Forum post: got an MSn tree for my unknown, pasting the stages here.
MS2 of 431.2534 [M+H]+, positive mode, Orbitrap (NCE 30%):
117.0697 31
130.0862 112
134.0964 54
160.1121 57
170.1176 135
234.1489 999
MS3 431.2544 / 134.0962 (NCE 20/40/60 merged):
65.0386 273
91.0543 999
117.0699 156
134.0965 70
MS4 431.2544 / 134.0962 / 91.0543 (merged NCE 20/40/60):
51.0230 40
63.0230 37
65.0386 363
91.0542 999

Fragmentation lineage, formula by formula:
C24H35N2O5+, minus C15H23NO5 gives C9H12N+, minus C2H5N gives C7H7+
Molecular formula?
C24H34N2O5
Library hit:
trandolapril
Top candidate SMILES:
O=C(OCC)C(CCc1ccccc1)NC(C)C(=O)N1C(C(=O)O)CC2CCCCC21
